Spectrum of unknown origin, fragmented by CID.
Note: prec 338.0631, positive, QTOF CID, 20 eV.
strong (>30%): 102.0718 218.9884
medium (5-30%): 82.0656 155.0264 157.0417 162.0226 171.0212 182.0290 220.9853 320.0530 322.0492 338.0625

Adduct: [M+H]+
Formula: C13H17ClFNO4S
Smiles: COc1cc(C)c(S(=O)(=O)N2CC(F)CC2CO)cc1Cl
